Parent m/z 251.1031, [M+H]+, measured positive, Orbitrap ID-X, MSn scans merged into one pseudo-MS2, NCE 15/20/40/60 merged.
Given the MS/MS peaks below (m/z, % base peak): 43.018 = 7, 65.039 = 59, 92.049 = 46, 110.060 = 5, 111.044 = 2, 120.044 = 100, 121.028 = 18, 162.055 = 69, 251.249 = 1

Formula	C12H14N2O4
Smiles	CC(=O)Nc1ccc(C(=O)N(C)CC(=O)O)cc1
